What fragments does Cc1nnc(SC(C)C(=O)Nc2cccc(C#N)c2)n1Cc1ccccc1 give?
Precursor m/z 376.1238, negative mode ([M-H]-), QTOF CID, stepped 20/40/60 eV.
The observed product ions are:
Mass | Rel. Int. | ion
--- | --- | ---
204.0605 | 999 | C10H10N3S-
376.1238 | 362 | C20H18N5OS-
113.0055 | 361 | 
203.0285 | 310 | C10H7N2OS-
258.0705 | 287 | C13H12N3OS-
172.0883 | 243 | C10H10N3-
117.0461 | 208 | C7H5N2-
171.0566 | 101 | C10H7N2O-
288.1249 | 76 | 
84.9994 | 34 | C3H3NS-
170.0483 | 31 | 
169.0413 | 30 | 
134.0056 | 24 | 
188.0040 | 20 | 
